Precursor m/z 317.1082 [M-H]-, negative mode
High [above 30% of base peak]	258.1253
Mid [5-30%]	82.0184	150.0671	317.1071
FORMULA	C15H18N4O2S
PRECURSOR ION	C15H17N4O2S-
FRAGMENTS	82.0184 C3H2N2O-
SMILES	COc1ccccc1C1CCCN1CC(=O)Nc1nncs1
INSTRUMENT	Bruker timsTOF Pro 2
COLLISION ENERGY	stepped 20/40/60 eV
CCS	174.5
